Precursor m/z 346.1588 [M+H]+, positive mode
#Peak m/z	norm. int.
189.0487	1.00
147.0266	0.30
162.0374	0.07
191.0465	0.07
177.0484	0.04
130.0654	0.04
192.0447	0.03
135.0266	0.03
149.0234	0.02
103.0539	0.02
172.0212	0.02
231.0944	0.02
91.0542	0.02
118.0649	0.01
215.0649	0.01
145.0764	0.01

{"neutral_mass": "345.1511", "formula": "C18H23N3O2S", "precursor_ion": "C18H24N3O2S+", "name": "N-{4-[4-(3-acetamidobutyl)phenyl]-1,3-thiazol-2-yl}propanamide", "smiles": "CCC(=O)Nc1nc(-c2ccc(CCC(C)NC(C)=O)cc2)cs1", "instrument": "Bruker timsTOF Pro 2", "collision_energy": "60 eV", "ccs": "179.9"}
